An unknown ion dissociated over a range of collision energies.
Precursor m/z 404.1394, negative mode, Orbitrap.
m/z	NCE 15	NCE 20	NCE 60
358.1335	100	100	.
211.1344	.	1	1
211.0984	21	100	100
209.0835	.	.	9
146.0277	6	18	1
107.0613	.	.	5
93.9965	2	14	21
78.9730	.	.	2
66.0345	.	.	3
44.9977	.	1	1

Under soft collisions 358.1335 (C17H20N5O2S-) leads; under hard collisions 211.0984 (C12H11N4-) leads.
adduct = [M+HCOO]-
fragments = 358.1335 C17H20N5O2S-; 211.0984 C12H11N4-; 146.0277 C5H8NO2S-; 93.9965 CH4NO2S-
formula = C17H21N5O2S
smiles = CS(=O)(=O)NC1CC(Nc2nc(-c3cccnc3)nc3c2CCC3)C1
